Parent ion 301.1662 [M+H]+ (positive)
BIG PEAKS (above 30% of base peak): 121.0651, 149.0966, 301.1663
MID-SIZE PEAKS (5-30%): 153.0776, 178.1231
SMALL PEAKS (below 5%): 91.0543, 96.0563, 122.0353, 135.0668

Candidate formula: C16H20N4O2
Peak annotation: 178.1231 C11H16NO+; 153.0776 C6H9N4O+; 149.0966 C10H13O+; 135.0668 C6H7N4+; 121.0651 C8H9O+
SMILES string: COc1ccccc1CC(C)N(C)C(=O)c1nccnc1N
Instrument: Bruker timsTOF Pro 2
Energy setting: 20 eV
CCS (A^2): 164.3
